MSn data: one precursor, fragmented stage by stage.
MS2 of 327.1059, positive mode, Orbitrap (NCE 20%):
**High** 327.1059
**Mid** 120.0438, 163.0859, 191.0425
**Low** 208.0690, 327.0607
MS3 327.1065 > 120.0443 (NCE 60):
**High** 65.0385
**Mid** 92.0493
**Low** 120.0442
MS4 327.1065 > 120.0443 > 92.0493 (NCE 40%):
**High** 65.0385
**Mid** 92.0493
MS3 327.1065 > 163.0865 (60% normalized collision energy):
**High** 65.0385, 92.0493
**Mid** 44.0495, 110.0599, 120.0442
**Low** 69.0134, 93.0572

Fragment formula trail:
C14H14F3N4O2+ -(C7H8F3N3O)-> C7H6NO+ -(CO)-> C6H6N+
C14H14F3N4O2+ -(C5H3F3N2O)-> C9H11N2O+
adduct: [M+H]+
formula: C14H13F3N4O2
smiles: O=C(Cc1cccnc1)NCCn1nc(C(F)(F)F)ccc1=O
